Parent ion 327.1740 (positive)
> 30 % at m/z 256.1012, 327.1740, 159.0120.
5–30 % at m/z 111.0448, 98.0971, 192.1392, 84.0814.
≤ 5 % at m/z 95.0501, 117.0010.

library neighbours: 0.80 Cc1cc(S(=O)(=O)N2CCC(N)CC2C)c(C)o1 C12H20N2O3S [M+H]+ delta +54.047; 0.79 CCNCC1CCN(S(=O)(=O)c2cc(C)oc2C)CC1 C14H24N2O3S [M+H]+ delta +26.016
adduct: [M+H]+
neutral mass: 326.1664
formula: C16H26N2O3S
precursor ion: C16H27N2O3S+
rdbe: 5
smiles: Cc1cc(S(=O)(=O)N2CCC(CN3CCCC3)CC2)c(C)o1
instrument: Bruker timsTOF Pro 2
collision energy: stepped 20/40/60 eV
ccs: 172.8
